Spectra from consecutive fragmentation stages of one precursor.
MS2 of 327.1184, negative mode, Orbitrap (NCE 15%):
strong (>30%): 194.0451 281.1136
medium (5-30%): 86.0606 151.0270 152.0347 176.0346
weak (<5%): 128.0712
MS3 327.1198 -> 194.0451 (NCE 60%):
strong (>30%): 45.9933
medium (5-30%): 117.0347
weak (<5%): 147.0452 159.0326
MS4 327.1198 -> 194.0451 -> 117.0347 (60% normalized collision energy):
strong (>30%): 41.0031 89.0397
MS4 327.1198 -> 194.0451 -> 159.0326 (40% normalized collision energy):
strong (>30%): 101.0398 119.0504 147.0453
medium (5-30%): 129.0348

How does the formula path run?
C14H19N2O7- -(C5H11NO3)-> C9H8NO4- -(H3O2)-> C9H5NO2-
{"adduct": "[M+HCOO]-", "formula": "C13H18N2O5", "smiles": "CC(C)C(=O)NC(CO)C(O)c1ccc([N+](=O)[O-])cc1", "name": "Corynecin III"}
